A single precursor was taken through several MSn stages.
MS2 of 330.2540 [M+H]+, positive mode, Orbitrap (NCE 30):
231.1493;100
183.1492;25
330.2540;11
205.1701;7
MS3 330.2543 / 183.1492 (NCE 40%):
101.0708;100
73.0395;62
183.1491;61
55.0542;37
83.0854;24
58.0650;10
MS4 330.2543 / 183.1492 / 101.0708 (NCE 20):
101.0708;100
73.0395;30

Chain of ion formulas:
C20H32N3O+, minus C10H13N gives C10H19N2O+, minus C6H10 gives C4H9N2O+
formula: C20H31N3O
smiles: O=C(NCCCN1CCC(c2ccccc2)C1)NC1CCCCC1
